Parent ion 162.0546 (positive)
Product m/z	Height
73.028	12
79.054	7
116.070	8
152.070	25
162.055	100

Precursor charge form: [M+H-H2O]+
What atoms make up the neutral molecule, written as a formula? C9H9NO3
What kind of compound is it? Organoheterocyclic compounds > Pyridines and derivatives
Report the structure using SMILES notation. O=C(O)c1cc2c([nH]c1=O)CCC2
Exam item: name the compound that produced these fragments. 2-hydroxy-6,7-dihydro-5H-cyclopenta[b]pyridine-3-carboxylic acid
Which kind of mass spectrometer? Orbitrap ID-X
Which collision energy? NCE 20
